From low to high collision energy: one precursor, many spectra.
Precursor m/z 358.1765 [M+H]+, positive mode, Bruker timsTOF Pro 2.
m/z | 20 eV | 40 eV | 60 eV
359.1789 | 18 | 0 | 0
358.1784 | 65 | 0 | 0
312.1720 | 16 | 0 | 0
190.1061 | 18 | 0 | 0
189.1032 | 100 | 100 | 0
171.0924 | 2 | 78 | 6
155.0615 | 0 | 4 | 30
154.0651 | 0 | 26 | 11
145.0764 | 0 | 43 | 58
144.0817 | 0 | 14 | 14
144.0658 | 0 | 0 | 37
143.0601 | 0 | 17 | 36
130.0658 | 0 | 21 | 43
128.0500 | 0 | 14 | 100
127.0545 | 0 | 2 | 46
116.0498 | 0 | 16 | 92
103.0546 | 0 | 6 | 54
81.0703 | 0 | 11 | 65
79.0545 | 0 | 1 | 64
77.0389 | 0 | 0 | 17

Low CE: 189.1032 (C11H13N2O+) most intense. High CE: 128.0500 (C9H6N+) most intense.
Deduce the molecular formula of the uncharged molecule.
C19H23N3O4
Canonical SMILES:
N#Cc1cccc(C2CN(C(=O)NC3CCC(C(=O)O)CC3)CCO2)c1
